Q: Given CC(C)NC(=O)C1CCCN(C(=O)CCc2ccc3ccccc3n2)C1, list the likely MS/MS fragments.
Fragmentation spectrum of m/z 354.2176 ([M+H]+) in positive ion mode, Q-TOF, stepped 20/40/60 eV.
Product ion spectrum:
strong: 184.0765, 156.0813. medium: 128.0500. weak: 142.0655, 354.2181.
Collision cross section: 186.8
